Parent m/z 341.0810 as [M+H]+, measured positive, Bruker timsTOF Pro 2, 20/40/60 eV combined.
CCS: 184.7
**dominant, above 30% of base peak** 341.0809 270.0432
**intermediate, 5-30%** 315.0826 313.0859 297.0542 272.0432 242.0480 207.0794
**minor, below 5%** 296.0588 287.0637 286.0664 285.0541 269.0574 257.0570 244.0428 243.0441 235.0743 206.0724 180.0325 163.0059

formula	C17H13ClN4O2
smiles	CC1Oc2ccc(Nc3ncnc4cc(Cl)ccc34)cc2NC1=O
